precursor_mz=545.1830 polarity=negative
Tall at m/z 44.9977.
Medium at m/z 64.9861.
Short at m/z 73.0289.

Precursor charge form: [M+HCOO]-
Proposed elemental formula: C25H31F3O5S
Write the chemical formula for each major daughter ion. 73.0289 C3H5O2-; 64.9861 CH2FS-; 44.9977 CHO2-
Which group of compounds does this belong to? Steroid esters
Structure, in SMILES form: CCC(=O)OC1(C(=O)SCF)C(C)CC2C3CC(F)C4=CC(=O)C=CC4(C)C3(F)C(O)CC21C
What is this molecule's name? Fluticasone propionate
Instrument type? Orbitrap ID-X
Collision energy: NCE 60
